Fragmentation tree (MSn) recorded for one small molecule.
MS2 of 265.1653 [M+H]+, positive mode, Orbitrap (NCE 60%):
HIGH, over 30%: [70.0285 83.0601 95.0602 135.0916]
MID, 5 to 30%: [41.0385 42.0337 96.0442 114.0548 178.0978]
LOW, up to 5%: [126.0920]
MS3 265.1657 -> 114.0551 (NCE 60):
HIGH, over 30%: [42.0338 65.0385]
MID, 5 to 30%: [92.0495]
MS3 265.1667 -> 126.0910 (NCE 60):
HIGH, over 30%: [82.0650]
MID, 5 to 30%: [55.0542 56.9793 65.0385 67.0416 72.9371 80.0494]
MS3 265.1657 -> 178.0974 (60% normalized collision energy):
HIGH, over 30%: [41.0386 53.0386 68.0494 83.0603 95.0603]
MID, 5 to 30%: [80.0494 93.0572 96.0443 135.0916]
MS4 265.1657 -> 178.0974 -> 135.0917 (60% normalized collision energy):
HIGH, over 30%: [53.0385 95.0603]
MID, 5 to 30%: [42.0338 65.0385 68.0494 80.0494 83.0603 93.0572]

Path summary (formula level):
C13H21N4O2+ -(C8H13N3)-> C5H8NO2+
C13H21N4O2+ -(C6H9N3O)-> C7H12NO+
C13H21N4O2+ -(C4H9NO)-> C9H12N3O+ -(CHNO)-> C8H11N2+
1. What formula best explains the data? C13H20N4O2
2. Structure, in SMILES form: Cc1cnn(C2CCN(C(=O)N3CCOCC3)C2)c1
